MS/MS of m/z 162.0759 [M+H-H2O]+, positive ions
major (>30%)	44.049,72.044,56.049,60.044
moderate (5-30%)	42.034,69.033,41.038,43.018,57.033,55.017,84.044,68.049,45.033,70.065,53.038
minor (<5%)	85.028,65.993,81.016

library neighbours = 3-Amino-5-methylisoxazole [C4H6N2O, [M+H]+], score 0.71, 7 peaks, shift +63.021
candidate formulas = C6H13NO5 (-1.0 ppm)
formula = C6H13NO5
fragments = 72.044 C3H6NO+, 56.049 C3H6N+, 44.049 C2H6N+
class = Organic oxygen compounds > Organooxygen compounds
name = Kanosamine
smiles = O=CC(O)C(N)C(O)C(O)CO
instrument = Orbitrap ID-X
collision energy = NCE 60
